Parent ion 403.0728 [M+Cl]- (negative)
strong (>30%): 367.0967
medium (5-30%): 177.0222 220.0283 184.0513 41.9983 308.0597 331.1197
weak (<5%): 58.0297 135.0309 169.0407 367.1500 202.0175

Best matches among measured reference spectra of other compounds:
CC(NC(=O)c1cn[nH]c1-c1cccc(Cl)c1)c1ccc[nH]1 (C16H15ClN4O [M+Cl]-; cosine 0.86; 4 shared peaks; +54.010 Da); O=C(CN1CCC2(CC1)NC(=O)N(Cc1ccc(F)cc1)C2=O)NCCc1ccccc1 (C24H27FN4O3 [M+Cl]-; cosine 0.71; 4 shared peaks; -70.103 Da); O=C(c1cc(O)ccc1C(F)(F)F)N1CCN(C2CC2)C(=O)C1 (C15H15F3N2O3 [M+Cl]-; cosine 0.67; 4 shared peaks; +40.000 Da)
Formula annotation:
C19H17ClN4O2
Which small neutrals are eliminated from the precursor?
ClH (hydrogen chloride) to 367.0967
Structural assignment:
NC(=O)CC(NC(=O)c1cn[nH]c1-c1ccccc1Cl)c1ccccc1
Instrument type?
Orbitrap ID-X, MSn scans merged into one pseudo-MS2
Collision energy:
stepped or merged NCE 15/20/40/60
